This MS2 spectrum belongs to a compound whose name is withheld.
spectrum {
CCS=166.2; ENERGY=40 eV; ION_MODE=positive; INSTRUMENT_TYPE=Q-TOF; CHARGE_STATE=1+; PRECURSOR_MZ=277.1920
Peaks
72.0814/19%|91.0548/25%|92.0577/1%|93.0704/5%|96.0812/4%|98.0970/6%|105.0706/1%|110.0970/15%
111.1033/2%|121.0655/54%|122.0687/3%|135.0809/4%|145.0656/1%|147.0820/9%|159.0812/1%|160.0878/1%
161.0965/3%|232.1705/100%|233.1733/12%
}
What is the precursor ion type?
[M+H]+
Theoretical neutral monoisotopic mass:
276.1838
Which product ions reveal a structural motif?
91.0548 = benzyl/tropylium
Candidate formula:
C16H24N2O2
Name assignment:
2-{3-[(2-methoxyphenyl)methyl]piperidin-1-yl}propanamide
Molecular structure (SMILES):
COc1ccccc1CC1CCCN(C(C)C(N)=O)C1
